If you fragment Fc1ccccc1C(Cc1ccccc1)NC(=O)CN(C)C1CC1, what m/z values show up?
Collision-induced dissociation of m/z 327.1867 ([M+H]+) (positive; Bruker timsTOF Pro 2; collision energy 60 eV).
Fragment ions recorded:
m=77.039;h=24 | m=84.082;h=57 | m=101.039;h=53 | m=103.055;h=46 | m=121.045;h=39 | m=178.078;h=100 | m=183.061;h=65 | m=184.068;h=36
